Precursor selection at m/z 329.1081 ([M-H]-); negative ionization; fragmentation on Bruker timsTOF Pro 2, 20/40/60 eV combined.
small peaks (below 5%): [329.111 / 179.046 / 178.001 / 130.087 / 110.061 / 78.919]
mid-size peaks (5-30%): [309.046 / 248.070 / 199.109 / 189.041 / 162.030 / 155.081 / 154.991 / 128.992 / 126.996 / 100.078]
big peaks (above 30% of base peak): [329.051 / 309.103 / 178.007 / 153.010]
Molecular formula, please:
C15H20ClFN2O3
Resolved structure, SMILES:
CC1CN(C(=O)NC(C)c2c(F)cccc2Cl)CC(CO)O1
